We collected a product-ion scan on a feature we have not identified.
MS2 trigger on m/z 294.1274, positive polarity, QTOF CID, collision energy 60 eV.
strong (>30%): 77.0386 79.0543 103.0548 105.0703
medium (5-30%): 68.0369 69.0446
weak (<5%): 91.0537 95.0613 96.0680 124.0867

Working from [M+H]+: M = 294.1274 - 1.0073 = 293.1201 Da.
28 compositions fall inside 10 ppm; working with C14H19N3O2S (+1.1 ppm; RDBE 7).
Reading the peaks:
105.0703 C8H9+, loss of C6H11N3O2S
103.0548 C8H7+, loss of C6H13N3O2S
95.0613 C5H7N2+, loss of C9H13NO2S
77.0386 C6H5+, loss of C8H15N3O2S; phenyl
69.0446 C3H5N2+, loss of C11H15NO2S
68.0369 C3H4N2+, loss of C11H16NO2S
Observed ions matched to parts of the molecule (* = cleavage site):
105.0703 *c1cc(C)ccc1C
103.0548 *c1cc(C)ccc1C
95.0613 *CCn1ccnc1
69.0446 *n1ccnc1
Structure: Cc1ccc(C)c(S(=O)(=O)NCCCn2ccnc2)c1 (C14H19N3O2S).
